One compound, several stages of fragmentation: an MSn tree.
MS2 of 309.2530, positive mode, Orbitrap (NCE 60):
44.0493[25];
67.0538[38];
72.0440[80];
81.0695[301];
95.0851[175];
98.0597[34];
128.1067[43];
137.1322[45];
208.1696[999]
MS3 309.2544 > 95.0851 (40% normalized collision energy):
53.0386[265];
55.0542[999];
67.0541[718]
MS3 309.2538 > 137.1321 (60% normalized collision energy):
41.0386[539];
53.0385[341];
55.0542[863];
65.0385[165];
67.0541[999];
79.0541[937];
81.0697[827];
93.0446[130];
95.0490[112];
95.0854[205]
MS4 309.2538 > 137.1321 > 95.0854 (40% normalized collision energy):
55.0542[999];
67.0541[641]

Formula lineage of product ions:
C18H33N2O2+ -(C11H22N2O2)-> C7H11+
C18H33N2O2+ -(C8H16N2O2)-> C10H17+ -(C3H6)-> C7H11+
Adduct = [M+H]+
Formula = C18H32N2O2
Smiles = O=C(NCCN1CCC(O)CC1)C1CCCC2CCCCC21
